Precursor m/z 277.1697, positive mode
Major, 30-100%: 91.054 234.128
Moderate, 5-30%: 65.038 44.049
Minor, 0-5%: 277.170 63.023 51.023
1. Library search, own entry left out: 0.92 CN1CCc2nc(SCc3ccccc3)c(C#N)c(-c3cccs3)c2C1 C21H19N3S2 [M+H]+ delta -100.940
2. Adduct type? [M+H]+
3. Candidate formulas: C11H21F5N2 (-0.2 ppm), C9H18F2N8 (+0.6 ppm), C19H20N2 (-0.8 ppm), C11H24N4O2S (+1.5 ppm), C16H21FN2O (-5.0 ppm); 6 CHNOPSFCl formulas within 5 ppm
4. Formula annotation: C19H20N2
5. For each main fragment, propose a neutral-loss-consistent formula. 234.128 C17H16N+; 91.054 C7H7+; 44.049 C2H6N+
6. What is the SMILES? C(c1ccccc1)n1c2c(c3ccccc31)CN(C)CC2
7. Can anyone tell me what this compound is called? Mebhydrolin
8. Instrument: Orbitrap ID-X, MSn scans merged into one pseudo-MS2
9. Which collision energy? merged NCE 15/20/40/60
